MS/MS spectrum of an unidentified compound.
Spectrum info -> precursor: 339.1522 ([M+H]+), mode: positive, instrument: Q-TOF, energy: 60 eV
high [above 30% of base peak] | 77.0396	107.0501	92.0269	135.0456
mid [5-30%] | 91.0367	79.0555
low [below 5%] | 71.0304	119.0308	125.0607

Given [M+H]+, one obtains M = 339.1522 - 1.0073 = 338.1449 Da.
Mass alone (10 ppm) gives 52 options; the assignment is C17H20F2N2O3, error +2.1 ppm, RDBE 8.
What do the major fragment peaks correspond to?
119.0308 C5H5F2O+, loss of C12H16N2O2
91.0367 C4H5F2+, loss of C13H16N2O3
71.0304 C4H4F+, loss of C13H17FN2O3
Suggested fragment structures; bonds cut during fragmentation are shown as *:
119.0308 *C(=O)C1(C(F)F)CC1
91.0367 *C1(C(F)F)CC1
Compound: 1-[1-(difluoromethyl)cyclopropanecarbonyl]-4-(3-methoxybenzoyl)piperazine. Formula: C17H20F2N2O3. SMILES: COc1cccc(C(=O)N2CCN(C(=O)C3(C(F)F)CC3)CC2)c1.
